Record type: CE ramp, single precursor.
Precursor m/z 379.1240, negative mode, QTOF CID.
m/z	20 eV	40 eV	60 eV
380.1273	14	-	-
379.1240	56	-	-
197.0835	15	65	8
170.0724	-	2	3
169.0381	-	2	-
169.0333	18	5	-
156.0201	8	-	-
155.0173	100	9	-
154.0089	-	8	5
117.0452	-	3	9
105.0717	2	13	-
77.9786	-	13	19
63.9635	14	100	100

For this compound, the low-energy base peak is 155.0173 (C7H7O2S-) and the high-energy base peak is 63.9635 (O2S-).
Adduct	[M-H]-
Fragments	197.0835 C11H9N4-, 169.0333 C8H9O2S-, 155.0173 C7H7O2S-, 77.9786 CH2O2S-, 63.9635 O2S-
Formula	C20H20N4O2S
Smiles	n1c(C)cc2nc(NCCS(=O)(=O)Cc3ccccc3)c3ccccc3n12
